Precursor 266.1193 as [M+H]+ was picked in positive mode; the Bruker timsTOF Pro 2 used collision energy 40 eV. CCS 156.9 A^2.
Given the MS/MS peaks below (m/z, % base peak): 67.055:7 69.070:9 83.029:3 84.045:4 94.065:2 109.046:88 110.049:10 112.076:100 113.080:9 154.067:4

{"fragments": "112.076 C6H10NO+; 109.046 C7H6F+; 69.070 C5H9+", "diagnostic_ions": "109.046 = fluorobenzyl", "formula": "C14H16FNO3", "smiles": "c1cccc(CC(=O)NC2CCC(C(=O)O)C2)c1F"}
